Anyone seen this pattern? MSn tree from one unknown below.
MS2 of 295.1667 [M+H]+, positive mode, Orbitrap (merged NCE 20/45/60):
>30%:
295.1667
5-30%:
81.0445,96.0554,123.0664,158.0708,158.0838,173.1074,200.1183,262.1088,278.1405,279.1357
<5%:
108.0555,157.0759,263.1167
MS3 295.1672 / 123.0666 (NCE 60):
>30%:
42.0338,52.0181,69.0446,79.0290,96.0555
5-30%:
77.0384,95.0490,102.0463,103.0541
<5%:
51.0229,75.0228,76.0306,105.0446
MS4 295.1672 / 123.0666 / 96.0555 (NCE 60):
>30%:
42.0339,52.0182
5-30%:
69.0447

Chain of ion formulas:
C16H19N6+, minus C11H12N2 gives C5H7N4+, minus CHN gives C4H6N3+
{"formula": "C16H18N6", "smiles": "CC(C)c1ccc2ncnc(NCc3nccc(N)n3)c2c1"}
